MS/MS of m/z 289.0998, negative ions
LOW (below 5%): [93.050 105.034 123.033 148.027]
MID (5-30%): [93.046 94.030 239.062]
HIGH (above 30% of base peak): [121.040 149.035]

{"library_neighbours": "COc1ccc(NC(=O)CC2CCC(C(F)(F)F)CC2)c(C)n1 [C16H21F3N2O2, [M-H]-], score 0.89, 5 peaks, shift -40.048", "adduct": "[M-H]-", "neutral_mass": "290.1067", "candidate_formulas": "C15H15FN2O3 (+1.4 ppm), C12H19ClF4O (+3.5 ppm), C8H12F2N8O2 (+6.7 ppm), C23H14 (-8.5 ppm); 41 CHNOPSFCl formulas within 10 ppm", "formula": "C15H15FN2O3", "fragments": "149.035 C7H5N2O2-, 121.040 C6H5N2O-, 93.046 C5H5N2-", "groups": "amide; alcohol; methoxy; benzene ring; pyridine; aryl fluoride", "smiles": "COc1ccc(NC(=O)c2ccc(CO)c(F)c2)c(C)n1", "instrument": "Bruker timsTOF Pro 2", "collision_energy": "60 eV", "ccs": "169.6"}
